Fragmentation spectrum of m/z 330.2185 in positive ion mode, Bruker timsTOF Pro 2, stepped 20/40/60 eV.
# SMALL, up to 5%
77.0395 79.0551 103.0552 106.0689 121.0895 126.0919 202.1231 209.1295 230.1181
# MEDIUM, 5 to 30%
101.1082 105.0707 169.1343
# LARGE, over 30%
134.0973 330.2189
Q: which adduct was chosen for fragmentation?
[M+H]+
State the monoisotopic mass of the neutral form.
329.2103
Which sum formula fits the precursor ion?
C19H28N3O2+
What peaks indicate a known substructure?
77.0395 = phenyl
Write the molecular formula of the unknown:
C19H27N3O2
rdbe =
8
Enter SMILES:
Cc1cccc(C)c1NCC(=O)N1CCCN(C(=O)C2CC2)CC1
